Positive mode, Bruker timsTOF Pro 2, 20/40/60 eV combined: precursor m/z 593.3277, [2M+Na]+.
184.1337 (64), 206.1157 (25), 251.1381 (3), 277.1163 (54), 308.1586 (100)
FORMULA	C13H23N3O4
RDBE	4
SMILES	CCOC(=O)C1CCCN(C(C)C(=O)NC(=O)NC)C1
